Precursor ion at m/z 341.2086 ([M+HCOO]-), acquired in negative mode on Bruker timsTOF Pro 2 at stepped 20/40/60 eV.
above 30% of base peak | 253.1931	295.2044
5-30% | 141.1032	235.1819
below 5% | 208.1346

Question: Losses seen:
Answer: CH2O2 (formic acid from the adduct) to 295.2044
Question: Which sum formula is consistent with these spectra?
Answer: C16H28N2O3
Question: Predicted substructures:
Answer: amide; alcohol
Question: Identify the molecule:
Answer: (2R)-3-cyclobutyl-2-acetamido-N-[(1r,4r)-4-(hydroxymethyl)cyclohexyl]propanamide
Question: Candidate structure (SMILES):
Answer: O=C(NC1CCC(CO)CC1)C(CC1CCC1)NC(C)=O
